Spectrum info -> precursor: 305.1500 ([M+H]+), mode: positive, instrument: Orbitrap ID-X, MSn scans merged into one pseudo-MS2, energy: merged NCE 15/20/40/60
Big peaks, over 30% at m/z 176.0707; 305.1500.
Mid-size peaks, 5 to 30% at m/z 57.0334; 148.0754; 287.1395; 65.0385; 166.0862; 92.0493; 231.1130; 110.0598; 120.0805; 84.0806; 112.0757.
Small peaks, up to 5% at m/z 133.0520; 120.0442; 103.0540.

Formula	C16H20N2O4
Smiles	CCC(=O)Nc1cccc(C(=O)N2CCCC(C(=O)O)C2)c1
Name	1-[3-(propionylamino)benzoyl]piperidine-3-carboxylic acid
